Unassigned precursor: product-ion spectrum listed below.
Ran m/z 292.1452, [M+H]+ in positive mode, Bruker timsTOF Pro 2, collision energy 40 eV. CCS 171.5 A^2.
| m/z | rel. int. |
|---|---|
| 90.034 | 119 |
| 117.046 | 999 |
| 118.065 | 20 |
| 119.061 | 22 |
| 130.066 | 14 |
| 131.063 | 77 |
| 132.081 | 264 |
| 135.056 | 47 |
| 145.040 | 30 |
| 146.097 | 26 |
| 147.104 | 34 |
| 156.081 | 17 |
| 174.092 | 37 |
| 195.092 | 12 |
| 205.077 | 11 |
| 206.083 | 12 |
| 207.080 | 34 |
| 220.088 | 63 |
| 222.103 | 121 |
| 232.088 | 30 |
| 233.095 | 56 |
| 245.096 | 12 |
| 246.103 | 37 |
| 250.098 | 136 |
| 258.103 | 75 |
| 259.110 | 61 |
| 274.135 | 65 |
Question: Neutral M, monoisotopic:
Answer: 291.1372
Question: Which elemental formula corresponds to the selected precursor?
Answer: C18H18N3O+
Question: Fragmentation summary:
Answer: 250.098 C15H12N3O+, 222.103 C14H12N3+, 132.081 C9H10N+, 117.046 C7H5N2+, 90.034 C6H4N+
Question: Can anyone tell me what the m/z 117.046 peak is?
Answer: C7H5N2+
Question: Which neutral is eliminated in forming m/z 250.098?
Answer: C3H6
Question: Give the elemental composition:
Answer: C18H17N3O
Question: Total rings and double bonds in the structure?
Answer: 12
Question: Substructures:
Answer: amide, nitrile, benzene ring, pyridine
Question: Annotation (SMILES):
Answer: Cc1nc(C(=O)N2c3ccccc3CCC2C)ccc1C#N
